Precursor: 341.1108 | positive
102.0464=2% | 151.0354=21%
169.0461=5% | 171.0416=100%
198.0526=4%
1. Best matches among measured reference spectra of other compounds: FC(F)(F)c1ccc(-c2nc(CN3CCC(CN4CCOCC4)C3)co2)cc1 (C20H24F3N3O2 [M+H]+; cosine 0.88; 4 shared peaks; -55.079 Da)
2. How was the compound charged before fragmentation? [M+H]+
3. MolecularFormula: C16H15F3N2O3
4. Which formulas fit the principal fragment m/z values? 198.0526 C10H7F3N+
5. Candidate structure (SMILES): O=C(O)C1CCCN1Cc1coc(-c2ccccc2C(F)(F)F)n1
6. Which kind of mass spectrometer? Orbitrap ID-X
7. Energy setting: NCE 60
